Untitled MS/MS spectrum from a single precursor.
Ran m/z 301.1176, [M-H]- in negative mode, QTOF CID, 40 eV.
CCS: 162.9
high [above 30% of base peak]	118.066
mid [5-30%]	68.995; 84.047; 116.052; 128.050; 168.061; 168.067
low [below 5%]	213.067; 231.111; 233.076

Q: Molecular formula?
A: C14H17F3N2O2
Q: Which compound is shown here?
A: 3-hydroxy-N-(1,1,1-trifluoro-3-phenylpropan-2-yl)pyrrolidine-1-carboxamide
Q: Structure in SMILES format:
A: O=C(NC(Cc1ccccc1)C(F)(F)F)N1CCC(O)C1
